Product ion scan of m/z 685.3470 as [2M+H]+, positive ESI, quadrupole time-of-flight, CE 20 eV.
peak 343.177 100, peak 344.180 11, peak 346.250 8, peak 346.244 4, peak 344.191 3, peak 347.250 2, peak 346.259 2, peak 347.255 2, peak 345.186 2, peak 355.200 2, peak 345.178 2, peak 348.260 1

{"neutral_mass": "342.1692", "formula": "C18H22N4O3", "precursor_ion": "C36H45N8O6+"}
